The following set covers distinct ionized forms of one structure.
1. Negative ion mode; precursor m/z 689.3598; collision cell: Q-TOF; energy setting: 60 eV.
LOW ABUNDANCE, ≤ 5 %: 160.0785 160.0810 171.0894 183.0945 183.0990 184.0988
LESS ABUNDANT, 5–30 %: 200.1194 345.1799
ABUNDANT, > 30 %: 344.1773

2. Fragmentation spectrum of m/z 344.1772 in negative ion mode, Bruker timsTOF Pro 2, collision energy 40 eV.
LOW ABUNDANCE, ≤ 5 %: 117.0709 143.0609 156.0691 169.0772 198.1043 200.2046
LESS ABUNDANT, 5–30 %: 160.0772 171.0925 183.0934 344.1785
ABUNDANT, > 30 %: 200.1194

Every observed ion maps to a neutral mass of 345.1835 from 689.3598 as [2M-H]-, 345.1845 from 344.1772 as [M-H]-.
{"formula": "C22H23N3O", "fragments": "from the [M-H]- precursor, 200.1194 C12H14N3-; 198.1043 C12H12N3-; 183.0934 C12H11N2-; 171.0925 C11H11N2-; 160.0772 C10H10NO-", "smiles": "C1(C(=O)N2CCC(c3nc4ccccc4[nH]3)CC2)CC1c1ccccc1"}
